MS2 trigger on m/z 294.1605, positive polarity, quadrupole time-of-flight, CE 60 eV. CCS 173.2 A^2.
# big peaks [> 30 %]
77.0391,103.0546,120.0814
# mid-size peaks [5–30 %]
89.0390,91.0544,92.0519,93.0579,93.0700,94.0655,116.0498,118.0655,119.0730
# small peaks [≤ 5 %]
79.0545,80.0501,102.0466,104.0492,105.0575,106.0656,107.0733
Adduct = [M+H]+
Precursor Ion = C18H20N3O+
Formula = C18H19N3O
Rdbe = 11
Smiles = CC(=O)Nc1ccc(CCNCc2ccc(C#N)cc2)cc1
